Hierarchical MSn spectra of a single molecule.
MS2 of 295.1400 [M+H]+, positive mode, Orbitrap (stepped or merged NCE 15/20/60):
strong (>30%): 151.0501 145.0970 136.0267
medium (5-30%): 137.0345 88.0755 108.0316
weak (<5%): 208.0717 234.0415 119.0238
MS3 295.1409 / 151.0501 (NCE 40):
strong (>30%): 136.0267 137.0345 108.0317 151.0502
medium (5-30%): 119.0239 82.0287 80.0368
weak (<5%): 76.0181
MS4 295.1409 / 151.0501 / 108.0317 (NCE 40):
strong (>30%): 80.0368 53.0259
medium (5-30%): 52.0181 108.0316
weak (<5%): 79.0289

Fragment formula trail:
C13H19N4O4+, minus C6H12N2O2 gives C7H7N2O2+, minus C2H3O gives C5H4N2O+
Formula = C13H18N4O4
Smiles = COc1ccc(NC(=O)NCC(=O)N2CCOCC2)cn1
